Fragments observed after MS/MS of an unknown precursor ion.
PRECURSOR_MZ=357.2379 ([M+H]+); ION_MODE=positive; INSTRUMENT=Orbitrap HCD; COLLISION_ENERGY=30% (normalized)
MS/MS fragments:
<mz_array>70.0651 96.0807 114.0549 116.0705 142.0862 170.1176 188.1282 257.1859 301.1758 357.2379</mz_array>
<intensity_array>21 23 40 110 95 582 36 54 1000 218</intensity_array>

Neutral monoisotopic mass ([M+H]+): 357.2379 - 1.0073 = 356.2306 Da
14 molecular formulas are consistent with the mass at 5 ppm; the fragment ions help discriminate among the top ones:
C16H34F2N2O2S -0.8 ppm, 60%
C18H32N2O5 -1.4 ppm, 100%
C14H28F4N6 -1.5 ppm, 53%
C11H32N8O3S -3.3 ppm, 60%
C19H36N2S2 -3.8 ppm, 53%
Formula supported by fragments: C18H32N2O5, -1.4 ppm, RDBE 4.
Can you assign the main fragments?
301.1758 C14H25N2O5+, loss of butene (C4H8)
257.1859 C13H25N2O3+, loss of a Boc group, as isobutene + CO2 (C5H8O2)
188.1282 C9H18NO3+, loss of C9H15NO2
170.1176 C9H16NO2+, loss of C9H17NO3
142.0862 C7H12NO2+, loss of C11H21NO3
116.0705 C5H10NO2+, loss of C13H23NO3
114.0549 C5H8NO2+, loss of C13H25NO3
Annotated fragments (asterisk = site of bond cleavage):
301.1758 *OC(=O)NC1CC(OC2CCN(CC(=O)OCC)CC2)C1
257.1859 *NC1CC(OC2CCN(CC(=O)OCC)CC2)C1
116.0705 *NC(=O)OC(C)(C)C
114.0549 *NC(=O)OC(C)(C)C
The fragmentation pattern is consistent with CCOC(=O)CN1CCC(OC2CC(NC(=O)OC(C)(C)C)C2)CC1, formula C18H32N2O5.
